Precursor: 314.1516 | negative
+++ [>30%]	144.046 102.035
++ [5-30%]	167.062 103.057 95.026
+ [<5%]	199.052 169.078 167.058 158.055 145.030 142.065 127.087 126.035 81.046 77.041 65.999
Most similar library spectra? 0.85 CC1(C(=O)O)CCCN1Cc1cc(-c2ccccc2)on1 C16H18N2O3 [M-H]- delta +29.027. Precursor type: [M-H]-. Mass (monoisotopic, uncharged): 315.1583. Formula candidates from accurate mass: C17H21N3O3 (+1.9 ppm), C15H26NO4P (-3.4 ppm), C16H26ClNO3 (-4.0 ppm); 34 CHNOPSFCl formulas within 10 ppm. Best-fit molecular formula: C17H21N3O3. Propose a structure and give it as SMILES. C(NC(=O)CNC(=O)Cc1cc(-c2ccccc2)on1)C(C)C. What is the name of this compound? N-(2-methylpropyl)-2-[2-(5-phenyl-1,2-oxazol-3-yl)acetamido]acetamide. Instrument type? Bruker timsTOF Pro 2. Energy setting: 60 eV. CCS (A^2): 182.7.
